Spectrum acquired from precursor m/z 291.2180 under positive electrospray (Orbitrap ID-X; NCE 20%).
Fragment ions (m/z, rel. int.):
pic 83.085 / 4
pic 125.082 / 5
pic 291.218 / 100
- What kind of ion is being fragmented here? [M+H]+
- What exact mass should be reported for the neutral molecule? 290.2107
- Precursor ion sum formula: C16H27N4O+
- Assign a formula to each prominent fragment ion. 125.082 C5H9N4+; 83.085 C6H11+
- Write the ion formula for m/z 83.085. C6H11+
- Neutral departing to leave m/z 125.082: C11H18O
- Identify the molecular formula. C16H26N4O
- Determine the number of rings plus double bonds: 6
- List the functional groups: amide
- Propose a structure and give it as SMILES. CCC(C(=O)N1CCn2nncc2C1)C1CCC(C)CC1
- Annotated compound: 2-(4-methylcyclohexyl)-1-{4H,5H,6H,7H-[1,2,3]triazolo[1,5-a]pyrazin-5-yl}butan-1-one
